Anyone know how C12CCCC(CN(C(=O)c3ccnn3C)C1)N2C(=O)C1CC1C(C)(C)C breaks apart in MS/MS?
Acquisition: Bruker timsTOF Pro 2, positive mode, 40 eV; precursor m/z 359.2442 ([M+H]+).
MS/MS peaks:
# Major [above 30% of base peak]
109.040 [C5H5N2O+], 235.156 [C12H19N4O+]
# Moderate [5-30%]
69.034 [C4H5O+], 83.086 [C6H11+], 97.102 [C7H13+], 110.097 [C7H12N+], 125.097 [C8H13O+], 153.102 [C8H13N2O+], 218.130 [C12H16N3O+]
# Minor [below 5%]
83.049, 107.086 [C8H11+], 289.167 [C15H21N4O2+]
